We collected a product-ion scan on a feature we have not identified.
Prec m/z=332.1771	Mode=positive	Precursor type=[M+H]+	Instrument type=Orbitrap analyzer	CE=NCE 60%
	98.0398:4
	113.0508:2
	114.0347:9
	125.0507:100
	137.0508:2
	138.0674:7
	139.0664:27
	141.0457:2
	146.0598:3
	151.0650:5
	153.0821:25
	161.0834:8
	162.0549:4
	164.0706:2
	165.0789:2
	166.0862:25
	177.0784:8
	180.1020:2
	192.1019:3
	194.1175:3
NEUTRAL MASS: 331.1696
PRECURSOR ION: C18H23FN3O2+
FRAGMENTS: 153.0821 C8H10FN2+; 139.0664 C7H8FN2+; 125.0507 C6H6FN2+
FORMULA: C18H22FN3O2
RDBE: 9
GROUPS: methoxy; aniline nitrogen; benzene ring; pyridine; aryl fluoride
SMILES: c1c(OC)cc(OC)cc1N1CCCN(c2cccc(F)n2)CC1
